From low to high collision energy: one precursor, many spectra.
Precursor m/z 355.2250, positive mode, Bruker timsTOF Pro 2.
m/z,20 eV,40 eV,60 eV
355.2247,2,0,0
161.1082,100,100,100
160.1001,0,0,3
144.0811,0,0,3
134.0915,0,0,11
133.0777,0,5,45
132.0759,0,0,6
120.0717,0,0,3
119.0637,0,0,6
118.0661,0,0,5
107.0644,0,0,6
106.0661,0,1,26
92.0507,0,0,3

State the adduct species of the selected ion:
[M+H]+
Major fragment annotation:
161.1082 C10H13N2+; 133.0777 C8H9N2+; 106.0661 C7H8N+
Which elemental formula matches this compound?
C19H26N6O
Output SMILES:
NC(=O)c1cnn2c1CC(CNCc1ccc(N3CCCC3)nc1)CC2
